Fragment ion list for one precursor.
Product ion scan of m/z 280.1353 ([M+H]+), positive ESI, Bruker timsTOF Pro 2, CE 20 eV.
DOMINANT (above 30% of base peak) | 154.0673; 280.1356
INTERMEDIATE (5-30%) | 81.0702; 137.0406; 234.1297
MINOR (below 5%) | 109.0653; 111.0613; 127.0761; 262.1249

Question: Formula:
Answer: C15H18FNO3
Question: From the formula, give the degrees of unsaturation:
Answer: 7
Question: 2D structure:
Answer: Cc1ccc(C(=O)NC2CCC(C(=O)O)CC2)c(F)c1
